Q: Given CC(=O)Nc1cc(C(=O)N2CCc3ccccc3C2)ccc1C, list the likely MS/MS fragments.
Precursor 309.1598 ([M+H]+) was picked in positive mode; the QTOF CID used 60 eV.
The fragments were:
77.039 999 C6H5+
79.054 860 C6H7+
91.054 252 C7H7+
106.065 794 C7H8N+
107.049 274
115.055 733 C9H7+
117.070 140 C9H9+
120.081 143 C8H10N+
140.050 168 C10H6N+
142.066 548 C10H8N+
148.076 458 C9H10NO+
